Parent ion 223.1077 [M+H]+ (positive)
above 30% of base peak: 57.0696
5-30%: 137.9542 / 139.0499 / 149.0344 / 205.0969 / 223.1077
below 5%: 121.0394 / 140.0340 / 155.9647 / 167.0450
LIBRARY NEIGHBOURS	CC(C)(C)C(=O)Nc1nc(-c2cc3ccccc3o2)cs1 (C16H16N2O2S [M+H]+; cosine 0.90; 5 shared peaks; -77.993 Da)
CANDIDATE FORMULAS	C11H14N2O3 (-0.1 ppm), C9H16F2N2S (+0.9 ppm), C6H15ClN6O (+3.8 ppm)
FORMULA	C11H14N2O3
NEUTRAL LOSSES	H2O (water) to 205.0969
DIAGNOSTIC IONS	57.0696 = butyl cation
GROUPS	carboxylic acid, amide, pyridine
SMILES	CC(C)(C)C(=O)Nc1ccc(C(=O)O)cn1
INSTRUMENT	Orbitrap ID-X
COLLISION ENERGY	NCE 30
